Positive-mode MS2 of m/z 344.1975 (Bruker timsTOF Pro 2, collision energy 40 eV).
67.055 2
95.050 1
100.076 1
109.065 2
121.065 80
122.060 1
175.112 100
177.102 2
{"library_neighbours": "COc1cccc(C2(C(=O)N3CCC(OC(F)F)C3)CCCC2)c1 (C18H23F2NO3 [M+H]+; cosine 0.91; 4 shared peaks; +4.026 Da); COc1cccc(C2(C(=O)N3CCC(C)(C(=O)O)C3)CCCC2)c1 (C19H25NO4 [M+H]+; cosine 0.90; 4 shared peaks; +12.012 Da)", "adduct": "[M+H]+", "candidate_formulas": "C10H27FN7O3P (+1.5 ppm), C19H25N3O3 (+1.8 ppm), C9H23F2N9O3 (+3.0 ppm), C19H28ClF2N (+7.0 ppm), C14H31F2N3S2 (-7.4 ppm); 40 CHNOPSFCl formulas within 10 ppm", "formula": "C19H25N3O3", "smiles": "COc1ccc(C2(c3nc(C(C)(C)NC(C)=O)no3)CCCC2)cc1", "name": "N-(2-{5-[1-(4-methoxyphenyl)cyclopentyl]-1,2,4-oxadiazol-3-yl}propan-2-yl)acetamide"}
